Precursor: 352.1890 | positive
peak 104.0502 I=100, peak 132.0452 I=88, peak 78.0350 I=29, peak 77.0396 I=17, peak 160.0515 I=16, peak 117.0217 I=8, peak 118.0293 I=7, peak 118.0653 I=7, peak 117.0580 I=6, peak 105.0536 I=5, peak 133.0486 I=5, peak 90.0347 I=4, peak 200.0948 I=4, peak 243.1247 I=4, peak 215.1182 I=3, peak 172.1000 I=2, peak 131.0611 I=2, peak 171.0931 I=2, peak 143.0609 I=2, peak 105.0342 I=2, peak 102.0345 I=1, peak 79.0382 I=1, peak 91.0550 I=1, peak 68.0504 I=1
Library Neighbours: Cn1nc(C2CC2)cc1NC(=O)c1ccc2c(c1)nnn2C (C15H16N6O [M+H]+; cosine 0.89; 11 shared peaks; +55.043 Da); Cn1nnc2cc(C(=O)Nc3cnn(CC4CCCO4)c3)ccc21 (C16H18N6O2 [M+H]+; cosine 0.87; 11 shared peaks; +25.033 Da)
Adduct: [M+H]+
Formula: C18H21N7O
Fragments: 160.0515 C8H6N3O+; 78.0350 C5H4N+; 77.0396 C6H5+
Diagnostic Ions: 77.0396 = phenyl
Smiles: C1(Cn2cc(C3CC3)nn2)CCCN1C(=O)c1ccc2nnn(C)c2c1
Instrument: Bruker timsTOF Pro 2
Collision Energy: 60 eV
Ccs: 188.2
